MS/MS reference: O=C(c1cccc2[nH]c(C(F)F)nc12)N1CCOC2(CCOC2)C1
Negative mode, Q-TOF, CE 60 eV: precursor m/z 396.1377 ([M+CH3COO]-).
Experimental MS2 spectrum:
abundant: 84.045 [C4H6NO-]; 112.041 [C5H6NO2-]
less abundant: 127.037
Collision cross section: 190.9
